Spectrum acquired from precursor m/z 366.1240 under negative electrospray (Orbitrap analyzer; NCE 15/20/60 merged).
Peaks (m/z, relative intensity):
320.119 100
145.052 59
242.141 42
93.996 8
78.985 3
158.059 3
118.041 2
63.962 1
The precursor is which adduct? [M+HCOO]-. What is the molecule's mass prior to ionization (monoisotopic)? 321.1259. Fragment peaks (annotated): 320.119 C14H18N5O2S-, 242.141 C13H16N5-, 145.052 C7H5N4-. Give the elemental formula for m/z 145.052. C7H5N4-. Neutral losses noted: CH2O2 (formic acid from the adduct) to 320.119. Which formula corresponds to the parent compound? C14H19N5O2S. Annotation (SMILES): CS(=O)(=O)N1CCC(CNc2ncnc3cnccc23)CC1.
